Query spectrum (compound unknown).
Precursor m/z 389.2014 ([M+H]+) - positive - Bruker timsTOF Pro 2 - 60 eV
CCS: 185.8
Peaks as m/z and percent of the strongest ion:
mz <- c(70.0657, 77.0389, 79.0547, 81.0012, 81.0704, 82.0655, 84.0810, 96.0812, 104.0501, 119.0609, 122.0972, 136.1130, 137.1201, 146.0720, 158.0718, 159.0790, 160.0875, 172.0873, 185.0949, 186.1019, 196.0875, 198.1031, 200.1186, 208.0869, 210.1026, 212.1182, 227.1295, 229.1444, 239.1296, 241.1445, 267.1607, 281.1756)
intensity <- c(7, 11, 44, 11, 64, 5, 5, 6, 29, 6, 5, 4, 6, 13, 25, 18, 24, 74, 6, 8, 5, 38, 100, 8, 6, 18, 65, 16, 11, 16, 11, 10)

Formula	C20H28N4O2S
Groups	tertiary amine; benzene ring; piperidine
Smiles	CS(=O)(=O)CC1(CN2CCCC(c3n[nH]c(-c4ccccc4)n3)C2)CCC1
